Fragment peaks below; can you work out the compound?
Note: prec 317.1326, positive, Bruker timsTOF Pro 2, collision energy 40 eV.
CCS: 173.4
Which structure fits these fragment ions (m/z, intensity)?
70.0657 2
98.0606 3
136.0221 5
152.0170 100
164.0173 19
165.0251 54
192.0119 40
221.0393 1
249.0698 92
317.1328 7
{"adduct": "[M+H]+", "formula": "C17H20N2O2S", "smiles": "CC(C1CC1)N(C(=O)Cn1ccc(=O)c2sccc21)C1CC1", "name": "N-cyclopropyl-N-(1-cyclopropylethyl)-2-{7-oxo-4H,7H-thieno[3,2-b]pyridin-4-yl}acetamide"}
